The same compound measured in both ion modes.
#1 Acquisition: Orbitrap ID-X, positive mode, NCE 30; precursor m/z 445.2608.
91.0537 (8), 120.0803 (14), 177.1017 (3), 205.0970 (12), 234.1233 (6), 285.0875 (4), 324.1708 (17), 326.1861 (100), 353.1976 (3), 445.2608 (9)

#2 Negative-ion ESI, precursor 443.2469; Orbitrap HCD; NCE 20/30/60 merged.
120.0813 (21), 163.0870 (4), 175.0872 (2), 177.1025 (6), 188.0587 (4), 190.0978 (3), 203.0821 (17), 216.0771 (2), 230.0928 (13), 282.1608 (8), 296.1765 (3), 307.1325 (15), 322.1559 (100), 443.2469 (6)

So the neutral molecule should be 444.2535 from 445.2608 as [M+H]+, 444.2542 from 443.2469 as [M-H]-.
1. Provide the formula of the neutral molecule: C27H32N4O2
2. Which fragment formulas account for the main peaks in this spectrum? from the [M-H]- precursor, 322.1559 C19H20N3O2-; 307.1325 C18H17N3O2-; 230.0928 C12H12N3O2-; 203.0821 C11H11N2O2-; 120.0813 C8H10N-
3. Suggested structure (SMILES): Cc1ccc(NC(=O)Cn2c(C(C)C)nc3c(c2=O)CN(Cc2ccccc2)CC3)cc1C
